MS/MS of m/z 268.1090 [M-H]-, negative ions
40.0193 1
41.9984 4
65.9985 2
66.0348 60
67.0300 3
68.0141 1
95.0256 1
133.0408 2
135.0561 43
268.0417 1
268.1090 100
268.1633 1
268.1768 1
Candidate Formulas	C15H15N3O2 (-0.6 ppm), C8H15N9S (-3.1 ppm), C9H21Cl2N5 (-4.2 ppm); 10 CHNOPSFCl formulas within 5 ppm
Formula	C15H15N3O2
Smiles	O=C(NCc1ccccc1)c1cc(=O)[nH]c(C2CC2)n1
Instrument	Orbitrap ID-X
Collision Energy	stepped or merged NCE 20/45/60
